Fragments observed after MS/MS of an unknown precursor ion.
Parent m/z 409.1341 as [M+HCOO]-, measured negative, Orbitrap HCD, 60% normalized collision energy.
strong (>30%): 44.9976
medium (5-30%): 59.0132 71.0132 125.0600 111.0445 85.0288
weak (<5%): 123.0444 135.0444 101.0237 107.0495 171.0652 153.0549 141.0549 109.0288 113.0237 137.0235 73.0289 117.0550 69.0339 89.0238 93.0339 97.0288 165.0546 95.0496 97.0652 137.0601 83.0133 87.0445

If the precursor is [M+HCOO]-, then M = 409.1341 - 44.9982 = 364.1359 Da.
Mass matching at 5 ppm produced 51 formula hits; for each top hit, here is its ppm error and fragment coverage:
C20H26ClO2P 0.0 ppm, 100%
C14H19F3N4O4 +0.2 ppm, 100%
C12H16N10O4 +0.8 ppm, 100%
C15H24O10 -2.9 ppm, 100%
C19H24O5S +4.0 ppm, 100%
Candidate C15H24O10 preferred (-2.9 ppm, RDBE 4); candidates such as C12H16N10O4 achieve the same coverage only with more heteroatom kinds.
Fragments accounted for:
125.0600 C7H9O2-, loss of C9H16O10
111.0445 C6H7O2-, loss of C10H18O10
71.0132 C3H3O2-, loss of C13H22O10
59.0132 C2H3O2-, loss of C14H22O10; acetate or sugar cross-ring ion
44.9976 CHO2-, loss of C15H24O10
Substructure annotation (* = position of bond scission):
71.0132 *C1OC1(*)CO
What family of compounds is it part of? Organic oxygen compounds / Organooxygen compounds
What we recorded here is Dihydrocatalpol, with formula C15H24O10 and SMILES OCC1OC(OC2OCCC3C(O)C4OC4(CO)C23)C(O)C(O)C1O.
